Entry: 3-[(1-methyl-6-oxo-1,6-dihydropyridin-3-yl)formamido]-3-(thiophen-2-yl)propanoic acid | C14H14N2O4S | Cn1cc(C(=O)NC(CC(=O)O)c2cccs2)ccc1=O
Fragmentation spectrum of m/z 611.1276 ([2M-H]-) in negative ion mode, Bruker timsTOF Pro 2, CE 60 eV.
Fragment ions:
x:108.0454 relInt:2
x:109.0124 relInt:3
x:151.0513 relInt:100
x:153.0012 relInt:5
x:227.0826 relInt:6
